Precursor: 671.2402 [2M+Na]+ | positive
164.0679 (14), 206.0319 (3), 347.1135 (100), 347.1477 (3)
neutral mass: 324.1241
formula: C16H21ClN2O3
precursor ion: C32H42Cl2N4NaO6+
fragments: 164.0679 C7H11NNaO2+
smiles: CC(=O)N1CCCC(O)(C(=O)N(C)Cc2ccccc2Cl)C1
instrument: Bruker timsTOF Pro 2
collision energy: 40 eV
ccs: 239.9
